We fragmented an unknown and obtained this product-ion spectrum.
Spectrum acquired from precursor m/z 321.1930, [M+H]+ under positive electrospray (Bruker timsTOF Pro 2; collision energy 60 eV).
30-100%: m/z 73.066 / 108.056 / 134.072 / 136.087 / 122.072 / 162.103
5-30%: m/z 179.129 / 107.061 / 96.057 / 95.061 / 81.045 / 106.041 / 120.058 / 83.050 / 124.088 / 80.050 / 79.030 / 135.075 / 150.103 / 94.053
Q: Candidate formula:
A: C16H24N4O3
Q: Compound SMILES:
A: COC(=O)CC(C)(C)C(=O)N1CCCN(c2cccnn2)CC1
